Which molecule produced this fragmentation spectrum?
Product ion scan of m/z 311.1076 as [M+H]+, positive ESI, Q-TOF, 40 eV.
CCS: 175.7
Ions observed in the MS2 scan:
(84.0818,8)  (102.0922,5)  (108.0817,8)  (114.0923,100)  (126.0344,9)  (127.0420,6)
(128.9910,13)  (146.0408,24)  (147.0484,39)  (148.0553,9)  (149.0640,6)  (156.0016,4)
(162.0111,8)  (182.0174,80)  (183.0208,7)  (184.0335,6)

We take [M+H]+, so the intact neutral weighs 311.1076 - 1.0073 = 310.1003 Da.
10 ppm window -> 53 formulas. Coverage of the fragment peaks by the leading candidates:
C11H19FN2O5S +1.5 ppm, 77%
C14H16ClFN4O +2.1 ppm, 95%
C13H16FN4O2P +2.7 ppm, 95%
C12H15FN6OS -2.9 ppm, 68%
C12H12F2N6O2 +4.3 ppm, 89%
Coverage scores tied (C14H16ClFN4O, C13H16FN4O2P); formula set to C14H16ClFN4O (+2.1 ppm, RDBE 8).
Main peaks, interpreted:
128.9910 C6H3ClF+, loss of C8H14N4O
114.0923 C6H12NO+, loss of C8H5ClFN3
102.0922 C5H12NO+, loss of C9H5ClFN3
84.0818 C5H10N+, loss of C9H7ClFN3O
With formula C14H16ClFN4O, the structure that explains the spectrum is OCC1CCCN1Cc1cn(-c2cc(F)cc(Cl)c2)nn1.
